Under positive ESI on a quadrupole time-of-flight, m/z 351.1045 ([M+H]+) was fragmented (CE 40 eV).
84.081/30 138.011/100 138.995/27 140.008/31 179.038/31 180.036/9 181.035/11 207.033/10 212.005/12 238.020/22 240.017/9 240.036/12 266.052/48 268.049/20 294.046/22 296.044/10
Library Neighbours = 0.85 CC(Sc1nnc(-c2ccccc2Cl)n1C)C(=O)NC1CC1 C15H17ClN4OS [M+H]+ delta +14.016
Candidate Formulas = C16H19ClN4OS (+1.2 ppm), C13H17ClF6N2 (-3.5 ppm), C16H13F3N4O2 (-5.2 ppm), C11H19FN6O2S2 (-6.5 ppm), C11H11FN10O3 (-7.8 ppm); 112 CHNOPSFCl formulas within 10 ppm
Formula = C16H19ClN4OS
Smiles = C(=O)(NC1CC1)C(C)Sc1nnc(-c2cccc(Cl)c2)n1CC
